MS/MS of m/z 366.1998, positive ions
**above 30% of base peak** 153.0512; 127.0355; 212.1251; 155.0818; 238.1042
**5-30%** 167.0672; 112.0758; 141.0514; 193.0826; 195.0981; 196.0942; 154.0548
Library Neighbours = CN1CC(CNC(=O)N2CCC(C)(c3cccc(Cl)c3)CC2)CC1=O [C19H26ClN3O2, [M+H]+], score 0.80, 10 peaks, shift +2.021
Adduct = [M+H]+
Neutral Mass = 365.1915
Formula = C19H25F2N3O2
Smiles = CC1(CNC(=O)N2CCC(Cc3cc(F)cc(F)c3)CC2)CCC(=O)N1
Instrument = Bruker timsTOF Pro 2
Collision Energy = 40 eV
Ccs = 191.7
